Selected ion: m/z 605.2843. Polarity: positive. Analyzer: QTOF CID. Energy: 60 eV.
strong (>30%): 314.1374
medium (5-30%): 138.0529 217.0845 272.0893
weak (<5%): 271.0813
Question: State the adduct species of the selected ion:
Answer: [2M+Na]+
Question: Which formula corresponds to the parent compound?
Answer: C16H21NO4
Question: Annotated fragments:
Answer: 314.1374 C16H21NNaO4+, 272.0893 C13H15NNaO4+, 138.0529 C5H9NNaO2+
Question: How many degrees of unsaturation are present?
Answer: 7
Question: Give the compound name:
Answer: 1-{2-[2-(propan-2-yloxy)phenyl]acetyl}pyrrolidine-2-carboxylic acid
Question: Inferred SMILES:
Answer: O(c1ccccc1CC(=O)N1CCCC1C(=O)O)C(C)C
